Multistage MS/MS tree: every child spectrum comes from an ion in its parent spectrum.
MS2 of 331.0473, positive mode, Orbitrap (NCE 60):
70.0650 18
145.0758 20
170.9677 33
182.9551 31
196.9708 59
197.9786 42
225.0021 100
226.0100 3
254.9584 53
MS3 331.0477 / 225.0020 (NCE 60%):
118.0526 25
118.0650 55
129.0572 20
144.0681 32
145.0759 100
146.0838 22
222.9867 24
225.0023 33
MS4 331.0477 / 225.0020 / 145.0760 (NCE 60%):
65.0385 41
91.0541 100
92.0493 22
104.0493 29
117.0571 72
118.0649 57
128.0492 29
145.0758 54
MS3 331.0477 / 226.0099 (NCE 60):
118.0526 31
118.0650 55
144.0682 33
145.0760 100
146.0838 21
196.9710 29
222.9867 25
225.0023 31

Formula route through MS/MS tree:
C13H20BrN2OS+, minus C4H10OS gives C9H10BrN2+, minus BrH gives C9H9N2+
C13H20BrN2OS+, minus C4H9OS gives C9H11BrN2+
ADDUCT	[M+H]+
FORMULA	C13H19BrN2OS
SMILES	CC(C)(C)[S+]([O-])N1CCCC1c1cncc(Br)c1
